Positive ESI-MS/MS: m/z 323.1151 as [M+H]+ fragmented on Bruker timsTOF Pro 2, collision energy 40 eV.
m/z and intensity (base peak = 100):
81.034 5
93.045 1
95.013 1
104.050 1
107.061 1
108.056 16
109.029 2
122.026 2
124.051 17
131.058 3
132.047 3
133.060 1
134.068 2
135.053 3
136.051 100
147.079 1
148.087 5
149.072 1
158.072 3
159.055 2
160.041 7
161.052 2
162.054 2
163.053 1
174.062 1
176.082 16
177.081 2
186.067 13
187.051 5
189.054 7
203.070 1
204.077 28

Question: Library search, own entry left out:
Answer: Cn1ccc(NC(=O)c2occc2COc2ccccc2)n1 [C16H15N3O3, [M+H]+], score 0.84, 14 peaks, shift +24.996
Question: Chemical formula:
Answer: C17H14N4O3
Question: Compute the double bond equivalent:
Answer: 13
Question: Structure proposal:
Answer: Cn1ccc(NC(=O)c2occc2COc2cccc(C#N)c2)n1
